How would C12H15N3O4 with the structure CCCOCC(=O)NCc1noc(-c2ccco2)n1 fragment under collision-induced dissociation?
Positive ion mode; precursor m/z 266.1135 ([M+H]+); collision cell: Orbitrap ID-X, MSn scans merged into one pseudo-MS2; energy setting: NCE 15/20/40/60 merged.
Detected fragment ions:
41.0385 (21, C3H5+), 42.0338 (17, C2H4N+), 43.0542 (24, C3H7+), 44.0494 (49, C2H6N+), 81.0334 (12, C5H5O+), 95.0126 (100, C5H3O2+), 130.0861 (17, C6H12NO2+), 160.0504 (67, C8H6N3O+), 166.0610 (13, C7H8N3O2+), 178.0610 (100, C8H8N3O2+), 206.0560 (15, C9H8N3O3+), 266.1133 (63, C12H16N3O4+)
